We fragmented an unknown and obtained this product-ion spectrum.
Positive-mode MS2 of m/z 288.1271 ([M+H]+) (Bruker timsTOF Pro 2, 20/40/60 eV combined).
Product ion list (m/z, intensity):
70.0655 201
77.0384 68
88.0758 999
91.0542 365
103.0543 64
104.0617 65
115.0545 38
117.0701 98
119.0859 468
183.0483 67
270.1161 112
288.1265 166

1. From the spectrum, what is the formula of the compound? C13H21NO4S
2. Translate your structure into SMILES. Cc1cc(C)c(S(=O)(=O)N(CCO)CCO)cc1C
